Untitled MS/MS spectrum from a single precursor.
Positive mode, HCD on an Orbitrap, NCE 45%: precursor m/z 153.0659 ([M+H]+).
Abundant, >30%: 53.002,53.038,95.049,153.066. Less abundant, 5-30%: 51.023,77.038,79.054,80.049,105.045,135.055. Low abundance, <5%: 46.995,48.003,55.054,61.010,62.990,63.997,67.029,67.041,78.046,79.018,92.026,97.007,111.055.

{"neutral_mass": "152.0586", "precursor_ion": "C7H9N2O2+", "fragments": "135.055 C7H7N2O+, 105.045 C6H5N2+, 67.029 C3H3N2+", "neutral_losses": "H2O (water) to 135.055", "formula": "C7H8N2O2", "rdbe": "5", "groups": "carboxylic acid, pyrazole", "smiles": "O=C(O)c1cc(C2CC2)[nH]n1"}
